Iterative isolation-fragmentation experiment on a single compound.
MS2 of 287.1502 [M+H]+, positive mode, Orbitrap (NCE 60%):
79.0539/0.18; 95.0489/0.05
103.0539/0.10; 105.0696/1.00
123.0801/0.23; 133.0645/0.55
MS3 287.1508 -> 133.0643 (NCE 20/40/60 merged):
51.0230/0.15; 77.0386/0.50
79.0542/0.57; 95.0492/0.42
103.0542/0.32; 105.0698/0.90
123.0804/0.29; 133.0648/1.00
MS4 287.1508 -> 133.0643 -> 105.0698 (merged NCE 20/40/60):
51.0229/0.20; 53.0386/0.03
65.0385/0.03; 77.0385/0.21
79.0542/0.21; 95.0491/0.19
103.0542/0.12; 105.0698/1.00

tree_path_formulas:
C15H19N4O2+ -(C6H10N4O)-> C9H9O+ -(CO)-> C8H9+
{"formula": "C15H18N4O2", "smiles": "Cc1ccc(C)c(C(=O)N2CC(n3cc(CO)nn3)C2)c1"}
